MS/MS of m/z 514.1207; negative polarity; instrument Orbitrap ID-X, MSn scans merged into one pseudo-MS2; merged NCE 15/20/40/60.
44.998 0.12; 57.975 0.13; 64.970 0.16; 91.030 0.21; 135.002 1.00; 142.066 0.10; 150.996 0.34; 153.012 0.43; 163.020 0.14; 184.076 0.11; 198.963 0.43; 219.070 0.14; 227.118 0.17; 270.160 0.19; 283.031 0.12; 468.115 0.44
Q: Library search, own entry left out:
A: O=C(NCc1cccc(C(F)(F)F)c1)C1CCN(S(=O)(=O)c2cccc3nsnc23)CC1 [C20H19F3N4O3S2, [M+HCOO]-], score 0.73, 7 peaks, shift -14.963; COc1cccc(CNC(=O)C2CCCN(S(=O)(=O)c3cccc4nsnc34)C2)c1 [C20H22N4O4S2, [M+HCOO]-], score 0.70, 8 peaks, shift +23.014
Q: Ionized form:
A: [M+HCOO]-
Q: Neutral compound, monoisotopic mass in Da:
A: 469.1242
Q: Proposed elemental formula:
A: C22H23N5O3S2
Q: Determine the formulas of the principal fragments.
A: 468.115 C22H22N5O3S2-; 198.963 C6H3N2O2S2-; 135.002 C6H3N2S-
Q: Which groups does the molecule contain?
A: amide; sulfonamide; benzene ring; indole; piperazine
Q: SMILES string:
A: O=C(CCCc1c[nH]c2ccccc12)N1CCN(S(=O)(=O)c2cccc3nsnc23)CC1
